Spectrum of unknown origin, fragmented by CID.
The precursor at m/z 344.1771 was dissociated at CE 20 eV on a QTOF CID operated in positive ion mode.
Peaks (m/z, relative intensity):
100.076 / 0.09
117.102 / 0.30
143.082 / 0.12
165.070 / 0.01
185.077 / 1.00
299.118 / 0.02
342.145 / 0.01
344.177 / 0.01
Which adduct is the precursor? [M+H]+. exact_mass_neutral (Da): 343.1696. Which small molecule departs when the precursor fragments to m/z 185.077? C6H13N3O2. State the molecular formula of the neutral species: C19H22FN3O2. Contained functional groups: amide; urea; benzene ring; aryl fluoride. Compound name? 3-({[(3-fluorophenyl)(phenyl)methyl]carbamoyl}amino)-N,N-dimethylpropanamide. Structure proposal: CN(C)C(=O)CCNC(=O)NC(c1ccccc1)c1cccc(F)c1.
